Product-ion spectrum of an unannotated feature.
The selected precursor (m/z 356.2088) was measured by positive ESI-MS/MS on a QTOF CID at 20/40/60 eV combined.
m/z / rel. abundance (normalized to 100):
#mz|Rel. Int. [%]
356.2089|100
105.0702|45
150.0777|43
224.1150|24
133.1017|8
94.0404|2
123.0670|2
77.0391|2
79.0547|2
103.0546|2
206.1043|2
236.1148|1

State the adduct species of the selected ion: [M+H]+. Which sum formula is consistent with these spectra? C19H25N5O2. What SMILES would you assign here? Cc1ccc(CC(C)N(C)c2ncnc3c2ncn3C(CO)CO)cc1.
